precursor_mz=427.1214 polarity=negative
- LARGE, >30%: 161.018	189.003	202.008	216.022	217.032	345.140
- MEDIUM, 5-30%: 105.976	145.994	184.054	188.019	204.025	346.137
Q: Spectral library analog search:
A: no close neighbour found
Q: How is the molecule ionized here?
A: [M+HCOO]-
Q: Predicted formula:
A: C17H23ClN4O2S
Q: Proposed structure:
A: C1N(CCNC(=O)c2cn(C)nc2-c2ccc(Cl)s2)CCOC1(C)C
Q: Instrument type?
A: Bruker timsTOF Pro 2
Q: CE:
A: 60 eV
Q: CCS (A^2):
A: 202.7
